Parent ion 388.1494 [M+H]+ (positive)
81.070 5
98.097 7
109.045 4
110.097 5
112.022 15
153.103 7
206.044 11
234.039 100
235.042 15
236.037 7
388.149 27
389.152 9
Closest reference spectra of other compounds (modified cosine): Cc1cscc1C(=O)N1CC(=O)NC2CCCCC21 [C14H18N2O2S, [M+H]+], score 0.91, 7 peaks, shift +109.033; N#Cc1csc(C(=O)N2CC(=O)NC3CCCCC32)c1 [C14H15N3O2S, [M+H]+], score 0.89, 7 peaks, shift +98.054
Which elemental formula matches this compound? C20H22FN3O2S
Precursor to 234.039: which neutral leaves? C8H14N2O
Structurally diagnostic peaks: 109.045 = fluorobenzyl
Anyone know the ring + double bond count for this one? 11
SMILES: c1(C(=O)N2CC(=O)NC3CCCCC32)sc(Cc2ccc(F)cc2)nc1C
Instrument: Bruker timsTOF Pro 2
Energy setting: 40 eV
CCS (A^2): 199.1
